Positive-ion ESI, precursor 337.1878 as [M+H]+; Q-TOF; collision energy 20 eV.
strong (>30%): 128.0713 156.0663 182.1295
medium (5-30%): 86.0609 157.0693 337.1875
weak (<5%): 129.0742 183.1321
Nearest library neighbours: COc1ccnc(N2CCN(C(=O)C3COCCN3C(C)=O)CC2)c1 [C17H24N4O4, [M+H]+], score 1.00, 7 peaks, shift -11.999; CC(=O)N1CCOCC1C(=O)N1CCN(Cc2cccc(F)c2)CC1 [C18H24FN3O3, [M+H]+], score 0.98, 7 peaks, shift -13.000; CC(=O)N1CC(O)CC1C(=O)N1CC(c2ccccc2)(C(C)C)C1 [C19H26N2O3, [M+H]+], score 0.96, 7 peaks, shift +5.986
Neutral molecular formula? C16H24N4O4
Record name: 1-(3-{4-[(5-methyl-1,2-oxazol-3-yl)methyl]piperazine-1-carbonyl}morpholin-4-yl)ethan-1-one
Structural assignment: CC(=O)N1CCOCC1C(=O)N1CCN(Cc2cc(C)on2)CC1
